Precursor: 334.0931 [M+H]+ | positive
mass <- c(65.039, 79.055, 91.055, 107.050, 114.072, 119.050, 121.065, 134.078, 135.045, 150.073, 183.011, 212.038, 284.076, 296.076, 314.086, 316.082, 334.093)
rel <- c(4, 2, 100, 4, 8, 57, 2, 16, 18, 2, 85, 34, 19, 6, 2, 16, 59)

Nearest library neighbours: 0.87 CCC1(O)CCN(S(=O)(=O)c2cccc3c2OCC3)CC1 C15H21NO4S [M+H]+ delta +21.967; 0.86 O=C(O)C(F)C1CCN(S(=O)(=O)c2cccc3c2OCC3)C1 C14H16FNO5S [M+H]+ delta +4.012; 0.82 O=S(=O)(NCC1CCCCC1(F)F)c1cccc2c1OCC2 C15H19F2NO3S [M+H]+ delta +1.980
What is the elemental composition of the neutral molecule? C14H17F2NO4S
Structure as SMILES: O=S(=O)(c1cccc2c1OCC2)N1CCC(F)(F)C(CO)C1
Instrument: Bruker timsTOF Pro 2
Collision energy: stepped 20/40/60 eV
CCS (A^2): 165.4
